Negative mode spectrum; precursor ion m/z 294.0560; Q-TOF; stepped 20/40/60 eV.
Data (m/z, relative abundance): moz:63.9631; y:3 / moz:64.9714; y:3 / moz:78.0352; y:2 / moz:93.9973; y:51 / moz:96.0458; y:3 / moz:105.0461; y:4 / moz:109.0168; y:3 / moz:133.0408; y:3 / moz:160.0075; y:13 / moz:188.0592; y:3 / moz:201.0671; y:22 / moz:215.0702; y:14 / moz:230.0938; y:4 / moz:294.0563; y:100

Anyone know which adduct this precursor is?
[M-H]-
Possible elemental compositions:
C12H13N3O4S (+2.0 ppm), C7H8F3N7O3 (-2.7 ppm), C14H14ClNO4 (+7.3 ppm); 50 CHNOPSFCl formulas within 10 ppm
Which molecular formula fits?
C12H13N3O4S
Fragment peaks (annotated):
201.0671 C11H9N2O2-, 160.0075 C5H6NO3S-, 105.0461 C6H5N2-, 96.0458 C5H6NO-, 93.9973 CH4NO2S-
Equivalents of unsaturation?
8
Q: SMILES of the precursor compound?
CNS(=O)(=O)c1cc(C(=O)NCc2cccnc2)co1
Library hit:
5-(methylsulfamoyl)-N-[(pyridin-3-yl)methyl]furan-3-carboxamide
